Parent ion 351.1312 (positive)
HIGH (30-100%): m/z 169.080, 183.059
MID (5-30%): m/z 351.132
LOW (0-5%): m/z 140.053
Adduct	[M+H]+
Formula	C16H22N4OS2
Fragments	183.059 C8H11N2OS+; 169.080 C8H13N2S+
Smiles	CCc1nc(CCNC(=O)N2CCC(c3nccs3)CC2)cs1
Instrument	Bruker timsTOF Pro 2
Collision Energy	20 eV
Ccs	185.5
